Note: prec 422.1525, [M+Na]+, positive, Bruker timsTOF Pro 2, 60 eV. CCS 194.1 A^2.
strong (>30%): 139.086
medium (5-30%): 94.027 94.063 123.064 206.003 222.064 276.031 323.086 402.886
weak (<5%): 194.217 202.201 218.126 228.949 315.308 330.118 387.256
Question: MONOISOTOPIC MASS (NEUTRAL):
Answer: 399.1628
Question: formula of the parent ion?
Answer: C18H26FN3NaO4S+
Question: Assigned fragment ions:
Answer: 218.126 C10H17N3NaO+, 139.086 C7H11N2O+, 94.063 C4H9NNa+, 94.027 C3H5NNaO+
Question: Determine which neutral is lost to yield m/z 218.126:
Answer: C8H9FO3S
Question: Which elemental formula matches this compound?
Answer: C18H26FN3O4S
Question: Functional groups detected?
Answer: amide, sulfonamide, benzene ring, pyrrolidine, aryl fluoride
Question: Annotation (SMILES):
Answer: CCN(CC)C(=O)CN(C)C(=O)C1CCCN1S(=O)(=O)c1ccc(F)cc1
